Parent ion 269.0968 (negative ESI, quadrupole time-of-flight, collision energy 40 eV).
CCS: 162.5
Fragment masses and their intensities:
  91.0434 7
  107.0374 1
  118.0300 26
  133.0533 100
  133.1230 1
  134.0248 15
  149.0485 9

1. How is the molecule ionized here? [M-H]-
2. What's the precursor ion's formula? C12H17N2O3S-
3. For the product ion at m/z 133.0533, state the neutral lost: C4H10NO2S
4. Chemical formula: C12H18N2O3S
5. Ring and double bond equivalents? 5
6. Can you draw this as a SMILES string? CCN(CC)S(=O)(=O)c1ccc(NC(C)=O)cc1
